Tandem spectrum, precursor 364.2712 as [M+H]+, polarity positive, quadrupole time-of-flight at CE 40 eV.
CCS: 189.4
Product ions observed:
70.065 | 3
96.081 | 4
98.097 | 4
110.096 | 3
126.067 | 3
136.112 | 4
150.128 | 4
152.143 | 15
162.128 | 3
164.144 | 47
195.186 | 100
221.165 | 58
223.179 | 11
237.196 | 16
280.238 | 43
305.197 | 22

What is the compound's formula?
C19H33N5O2
Name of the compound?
2-{1-[(3-methyl-1,2,4-oxadiazol-5-yl)methyl]piperidin-4-yl}-N-(propan-2-yl)azepane-1-carboxamide
Structure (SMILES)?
Cc1noc(CN2CCC(C3CCCCCN3C(=O)NC(C)C)CC2)n1
